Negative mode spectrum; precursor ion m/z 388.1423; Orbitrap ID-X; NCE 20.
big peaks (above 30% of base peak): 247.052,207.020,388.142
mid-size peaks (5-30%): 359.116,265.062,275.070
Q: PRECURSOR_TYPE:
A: [M-H]-
Q: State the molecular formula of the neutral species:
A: C18H20FN5O4
Q: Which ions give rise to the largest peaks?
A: 359.116 C17H16FN4O4-, 207.020 C12H3N2O2-
Q: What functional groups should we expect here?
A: carboxylic acid, primary amine, pyridine, aryl fluoride
Q: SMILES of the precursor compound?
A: CON=C1CN(c2nc3c(cc2F)c(=O)c(C(=O)O)cn3C2CC2)CC1CN
Q: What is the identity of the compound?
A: Gemifloxacin
